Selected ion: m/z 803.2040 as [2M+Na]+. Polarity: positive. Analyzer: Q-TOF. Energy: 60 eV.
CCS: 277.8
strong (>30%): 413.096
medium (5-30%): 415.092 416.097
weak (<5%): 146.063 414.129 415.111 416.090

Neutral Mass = 390.1072
Precursor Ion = C38H44N4NaO6S4+
Formula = C19H22N2O3S2
Groups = amide, sulfonamide, benzene ring, thiophene
Smiles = c1cccc2c1CN(S(=O)(=O)c1cccs1)C(C(=O)NCC1CCC1)C2
Name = (3S)-N-(cyclobutylmethyl)-2-(thiophene-2-sulfonyl)-1,2,3,4-tetrahydroisoquinoline-3-carboxamide
